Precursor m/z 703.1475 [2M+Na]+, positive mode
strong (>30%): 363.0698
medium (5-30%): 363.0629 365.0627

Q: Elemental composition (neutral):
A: C14H14F2N4O2S
Q: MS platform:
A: Bruker timsTOF Pro 2
Q: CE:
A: 20 eV
Q: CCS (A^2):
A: 239.4
